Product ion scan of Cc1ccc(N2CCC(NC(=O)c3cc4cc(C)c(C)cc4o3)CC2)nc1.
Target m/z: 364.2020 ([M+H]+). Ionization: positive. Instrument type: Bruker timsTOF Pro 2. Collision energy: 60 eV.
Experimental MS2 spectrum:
```
mz 91.055 intens 4
mz 92.050 intens 41
mz 94.066 intens 4
mz 115.055 intens 6
mz 117.070 intens 13
mz 121.076 intens 100
mz 132.068 intens 3
mz 133.076 intens 5
mz 145.077 intens 3
mz 146.086 intens 3
mz 147.092 intens 22
mz 159.092 intens 4
mz 160.099 intens 3
mz 173.060 intens 16
mz 175.123 intens 4
```
